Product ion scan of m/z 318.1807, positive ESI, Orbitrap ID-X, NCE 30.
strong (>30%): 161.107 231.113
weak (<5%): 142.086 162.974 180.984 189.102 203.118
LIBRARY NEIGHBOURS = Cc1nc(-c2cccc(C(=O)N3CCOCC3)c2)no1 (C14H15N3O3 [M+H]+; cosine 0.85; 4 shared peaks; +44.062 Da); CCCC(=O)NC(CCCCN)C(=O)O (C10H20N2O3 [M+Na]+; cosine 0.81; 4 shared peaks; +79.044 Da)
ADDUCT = [M+H]+
FORMULA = C17H23N3O3
SMILES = CC1(C)Nc2ccccc2N(CCC(=O)N2CCOCC2)C1=O
